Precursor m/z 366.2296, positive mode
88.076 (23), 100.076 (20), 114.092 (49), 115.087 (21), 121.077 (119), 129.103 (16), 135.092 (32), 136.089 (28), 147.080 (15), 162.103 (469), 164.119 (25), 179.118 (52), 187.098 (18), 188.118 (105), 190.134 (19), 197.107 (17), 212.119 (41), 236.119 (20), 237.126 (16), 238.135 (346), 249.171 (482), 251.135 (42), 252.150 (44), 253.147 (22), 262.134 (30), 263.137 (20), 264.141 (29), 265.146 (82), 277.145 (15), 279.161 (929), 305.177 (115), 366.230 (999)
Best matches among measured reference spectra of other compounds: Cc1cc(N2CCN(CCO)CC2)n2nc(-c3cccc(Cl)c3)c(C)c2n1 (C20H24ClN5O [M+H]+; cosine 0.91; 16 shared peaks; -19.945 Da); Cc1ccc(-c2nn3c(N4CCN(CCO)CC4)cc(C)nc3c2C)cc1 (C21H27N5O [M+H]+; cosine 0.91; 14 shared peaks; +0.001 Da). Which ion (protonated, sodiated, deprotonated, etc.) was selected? [M+H]+. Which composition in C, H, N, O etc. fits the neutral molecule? C21H27N5O. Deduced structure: Cc1cccc(-c2nn3c(N4CCN(CCO)CC4)cc(C)nc3c2C)c1. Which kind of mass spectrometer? Bruker timsTOF Pro 2. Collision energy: 40 eV. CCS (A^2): 197.6.
